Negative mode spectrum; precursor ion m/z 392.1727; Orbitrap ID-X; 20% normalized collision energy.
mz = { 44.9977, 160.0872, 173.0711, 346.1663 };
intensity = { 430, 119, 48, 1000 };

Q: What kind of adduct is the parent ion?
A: [M+HCOO]-
Q: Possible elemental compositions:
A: C20H21N5O (-0.3 ppm), C12H23ClFN9 (-1.2 ppm), C10H27F2N7S2 (+2.2 ppm), C11H27ClFN5O4 (+2.7 ppm), C15H21F4N5 (+3.4 ppm); 20 CHNOPSFCl formulas within 5 ppm
Q: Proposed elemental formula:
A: C20H21N5O
Q: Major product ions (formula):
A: 346.1663 C20H20N5O-
Q: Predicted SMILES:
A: Cc1cc2ncc(CCCNC(=O)Cn3ccc4ccccc43)cn2n1
